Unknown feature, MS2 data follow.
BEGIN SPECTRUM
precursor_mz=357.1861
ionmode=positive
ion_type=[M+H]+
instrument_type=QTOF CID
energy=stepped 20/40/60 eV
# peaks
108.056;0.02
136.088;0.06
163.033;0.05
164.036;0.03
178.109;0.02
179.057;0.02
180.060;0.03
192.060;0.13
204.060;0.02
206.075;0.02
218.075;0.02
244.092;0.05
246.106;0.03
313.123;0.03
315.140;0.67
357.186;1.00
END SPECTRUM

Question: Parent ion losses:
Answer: C3H6 (propene) to 315.140
Question: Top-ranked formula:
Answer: C18H24N6S
Question: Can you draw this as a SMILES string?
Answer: CCc1cc2c(N3CCC(c4nncn4C(C)C)CC3)ncnc2s1
